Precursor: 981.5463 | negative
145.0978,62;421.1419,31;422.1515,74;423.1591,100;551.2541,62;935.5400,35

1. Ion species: [M+HCOO]-
2. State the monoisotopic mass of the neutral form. 936.5473
3. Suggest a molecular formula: C52H72N8O8
4. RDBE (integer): 21
5. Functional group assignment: amide; tertiary amine; benzene ring
6. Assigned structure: CN(C)CCNC(=O)COc1c2cccc1Cc1cccc(c1OCC(=O)NCCN(C)C)Cc1cccc(c1OCC(=O)NCCN(C)C)Cc1cccc(c1OCC(=O)NCCN(C)C)C2
7. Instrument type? Orbitrap ID-X
8. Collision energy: NCE 15/20/60 merged
